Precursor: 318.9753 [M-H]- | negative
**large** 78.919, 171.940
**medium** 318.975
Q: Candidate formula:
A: C10H13BrN2O3S
Q: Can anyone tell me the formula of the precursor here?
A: C10H12BrN2O3S-
Q: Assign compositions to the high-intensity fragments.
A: 78.919 Br-
Q: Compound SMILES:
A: CC(C)(C)C(=O)NS(=O)(=O)c1ccc(Br)cn1
Q: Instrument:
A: Orbitrap ID-X, MSn scans merged into one pseudo-MS2
Q: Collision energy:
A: stepped or merged NCE 20/30/40/60
